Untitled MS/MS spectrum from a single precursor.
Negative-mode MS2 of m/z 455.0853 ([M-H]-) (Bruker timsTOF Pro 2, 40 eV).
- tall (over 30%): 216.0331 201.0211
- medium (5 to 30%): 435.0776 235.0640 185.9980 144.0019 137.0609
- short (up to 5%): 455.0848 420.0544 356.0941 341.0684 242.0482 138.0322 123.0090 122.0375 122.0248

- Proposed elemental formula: C20H22ClFN2O5S
- Compound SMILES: c1cc(F)c(NC(=O)C2CCN(S(=O)(=O)c3ccc(OC)c(OC)c3)CC2)cc1Cl
